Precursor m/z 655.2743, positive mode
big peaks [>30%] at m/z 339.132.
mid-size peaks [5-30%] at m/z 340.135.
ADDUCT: [2M+Na]+
FORMULA: C17H20N2O4
FRAGMENTS: 339.132 C17H20N2NaO4+
RDBE: 9
INSTRUMENT: Bruker timsTOF Pro 2
COLLISION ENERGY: 60 eV
CCS: 262.1
